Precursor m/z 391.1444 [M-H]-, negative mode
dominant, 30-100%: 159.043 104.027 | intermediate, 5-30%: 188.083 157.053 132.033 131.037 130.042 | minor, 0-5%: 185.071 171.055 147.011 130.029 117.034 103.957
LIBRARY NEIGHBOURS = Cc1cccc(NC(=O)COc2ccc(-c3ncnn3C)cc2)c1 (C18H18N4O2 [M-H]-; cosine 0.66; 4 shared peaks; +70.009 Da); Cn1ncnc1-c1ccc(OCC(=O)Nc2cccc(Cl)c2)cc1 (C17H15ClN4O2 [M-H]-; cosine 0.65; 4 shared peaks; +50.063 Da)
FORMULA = C18H24N4O4S
PRECURSOR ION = C18H23N4O4S-
SMILES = CCOc1ccc(-c2cn(C3CN(C(=O)CS(=O)(=O)C(C)C)C3)nn2)cc1
NAME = 1-{3-[4-(4-ethoxyphenyl)-1H-1,2,3-triazol-1-yl]azetidin-1-yl}-2-(propane-2-sulfonyl)ethan-1-one
INSTRUMENT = Bruker timsTOF Pro 2
COLLISION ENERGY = 60 eV
CCS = 200.6
